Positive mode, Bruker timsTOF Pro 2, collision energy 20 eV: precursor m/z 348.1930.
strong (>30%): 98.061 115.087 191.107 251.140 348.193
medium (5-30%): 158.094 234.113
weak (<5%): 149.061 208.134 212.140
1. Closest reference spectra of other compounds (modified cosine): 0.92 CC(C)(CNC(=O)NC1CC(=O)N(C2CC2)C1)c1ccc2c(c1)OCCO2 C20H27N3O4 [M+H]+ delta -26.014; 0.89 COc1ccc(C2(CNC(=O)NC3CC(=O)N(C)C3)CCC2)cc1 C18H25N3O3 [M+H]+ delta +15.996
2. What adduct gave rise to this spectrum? [M+H]+
3. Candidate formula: C18H25N3O4
4. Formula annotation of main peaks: 251.140 C13H19N2O3+; 234.113 C13H16NO3+; 208.134 C12H18NO2+; 191.107 C12H15O2+; 158.094 C6H12N3O2+; 149.061 C9H9O2+; 115.087 C5H11N2O+; 98.061 C5H8NO+
5. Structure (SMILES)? C1(NC(=O)NCC(C)(C)c2ccc3c(c2)OCCO3)CC(=O)N(C)C1
